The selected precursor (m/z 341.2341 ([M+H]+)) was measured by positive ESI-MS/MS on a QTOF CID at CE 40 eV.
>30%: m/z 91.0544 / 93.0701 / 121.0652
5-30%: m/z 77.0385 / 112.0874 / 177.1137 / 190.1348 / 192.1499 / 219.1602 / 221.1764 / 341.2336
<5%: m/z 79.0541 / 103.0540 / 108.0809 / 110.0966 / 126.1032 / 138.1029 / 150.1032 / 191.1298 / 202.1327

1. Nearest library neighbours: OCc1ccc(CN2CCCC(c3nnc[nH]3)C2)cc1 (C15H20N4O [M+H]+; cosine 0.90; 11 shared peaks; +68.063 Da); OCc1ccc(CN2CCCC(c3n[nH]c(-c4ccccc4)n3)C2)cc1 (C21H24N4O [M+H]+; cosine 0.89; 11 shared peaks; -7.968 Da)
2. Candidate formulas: C20H28N4O (+1.5 ppm), C10H29FN10S (-3.9 ppm), C15H34FN2O3P (-6.7 ppm), C16H34ClFN2O2 (-7.2 ppm); 22 CHNOPSFCl formulas within 10 ppm
3. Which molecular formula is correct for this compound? C20H28N4O
4. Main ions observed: 219.1602 C12H19N4+; 121.0652 C8H9O+; 93.0701 C7H9+; 91.0544 C7H7+; 77.0385 C6H5+
5. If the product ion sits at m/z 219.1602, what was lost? C8H10O
6. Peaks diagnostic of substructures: 91.0544 = benzyl/tropylium, 77.0385 = phenyl
7. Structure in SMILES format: OCc1ccc(CN2CC(c3nc(C(C)C)n[nH]3)C(C3CC3)C2)cc1
